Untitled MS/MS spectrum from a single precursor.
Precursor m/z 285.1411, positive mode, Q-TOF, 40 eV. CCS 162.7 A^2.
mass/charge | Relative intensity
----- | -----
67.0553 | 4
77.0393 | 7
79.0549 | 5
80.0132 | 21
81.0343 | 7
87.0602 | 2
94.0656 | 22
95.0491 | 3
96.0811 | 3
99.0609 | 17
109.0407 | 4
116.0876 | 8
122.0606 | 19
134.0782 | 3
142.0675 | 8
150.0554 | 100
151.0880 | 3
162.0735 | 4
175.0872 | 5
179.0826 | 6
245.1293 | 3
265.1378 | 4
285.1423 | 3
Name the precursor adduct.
[M+H]+
Which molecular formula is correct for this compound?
C14H18F2N2O2
Annotated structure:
CC1CN(C(=O)c2onc3c2CCCC3)CCC1(F)F
Identify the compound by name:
3-(4,4-difluoro-3-methylpiperidine-1-carbonyl)-4,5,6,7-tetrahydro-2,1-benzoxazole
